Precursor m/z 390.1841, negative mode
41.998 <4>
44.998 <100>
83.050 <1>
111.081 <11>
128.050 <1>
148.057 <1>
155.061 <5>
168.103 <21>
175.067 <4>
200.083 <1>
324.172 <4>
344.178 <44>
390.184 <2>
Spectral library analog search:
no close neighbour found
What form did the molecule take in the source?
[M+HCOO]-
What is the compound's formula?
C19H24FN3O2
Losses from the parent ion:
CH2O2 (formic acid from the adduct) to 344.178
Structure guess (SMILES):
Cn1cc(-c2ccc(F)c(C(=O)NCC3(C)CCCCC3O)c2)cn1
MS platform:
Orbitrap ID-X, MSn scans merged into one pseudo-MS2
Which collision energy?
NCE 15/20/40/60 merged
